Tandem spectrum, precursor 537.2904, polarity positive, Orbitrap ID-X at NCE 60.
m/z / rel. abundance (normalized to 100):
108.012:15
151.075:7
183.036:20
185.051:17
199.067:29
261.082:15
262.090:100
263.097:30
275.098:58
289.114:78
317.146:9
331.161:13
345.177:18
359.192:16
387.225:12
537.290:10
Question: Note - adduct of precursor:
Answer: [M]+
Question: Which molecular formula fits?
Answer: C36H42O2P+
Question: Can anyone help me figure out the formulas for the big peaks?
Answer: 345.177 C24H26P+; 289.114 C20H18P+; 275.098 C19H16P+; 263.097 C18H16P+; 262.090 C18H15P+; 199.067 C13H12P+; 185.051 C12H10P+; 183.036 C12H8P+
Question: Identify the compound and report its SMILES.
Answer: CC1=C(C)C(=O)C(CCCCCCCCCC[P+](c2ccccc2)(c2ccccc2)c2ccccc2)=CC1=O
Question: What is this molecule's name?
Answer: SKQ-1 ion
